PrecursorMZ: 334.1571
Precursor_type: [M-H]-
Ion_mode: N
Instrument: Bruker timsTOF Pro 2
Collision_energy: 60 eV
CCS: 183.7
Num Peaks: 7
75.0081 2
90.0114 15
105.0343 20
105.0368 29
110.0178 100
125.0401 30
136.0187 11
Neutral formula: C17H22FN3O3
Compound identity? 3-[(3,5-dimethyl-1,2-oxazol-4-yl)methyl]-1-[1-(3-fluoro-4-methoxyphenyl)ethyl]-3-methylurea
Can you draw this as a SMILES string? COc1ccc(C(C)NC(=O)N(C)Cc2c(C)noc2C)cc1F
